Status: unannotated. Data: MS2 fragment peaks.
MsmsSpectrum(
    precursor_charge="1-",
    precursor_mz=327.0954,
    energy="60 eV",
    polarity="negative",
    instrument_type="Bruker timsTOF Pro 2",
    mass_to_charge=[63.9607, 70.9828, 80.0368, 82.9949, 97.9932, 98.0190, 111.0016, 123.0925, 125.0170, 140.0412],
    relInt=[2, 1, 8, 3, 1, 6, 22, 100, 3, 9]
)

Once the [M-H]- adduct is accounted for, M = 327.0954 + 1.0073 = 328.1027 Da.
Candidate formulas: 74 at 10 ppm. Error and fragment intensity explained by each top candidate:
C13H20N4O2S2 -0.3 ppm, 100%
C10H18F2N4O4S +3.0 ppm, 100%
C10H21FN4O3S2 -3.8 ppm, 100%
C15H21ClN2O2S +4.4 ppm, 100%
While C13H20N4O2S2 and C10H18F2N4O4S explain an equal share of the peaks, the assignment goes to C13H20N4O2S2 (-0.3 ppm, RDBE 6).
Annotated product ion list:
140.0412 C6H8N2S-, loss of C7H11N2O2S
123.0925 C7H11N2-, loss of C6H8N2O2S2
111.0016 C4H3N2S-, loss of C9H16N2O2S
82.9949 C4H3S-, loss of C9H16N4O2S
80.0368 C4H4N2-, loss of C9H15N2O2S2
The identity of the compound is CCCc1csc(NS(=O)(=O)c2cn(CC(C)C)cn2)n1, formula C13H20N4O2S2.
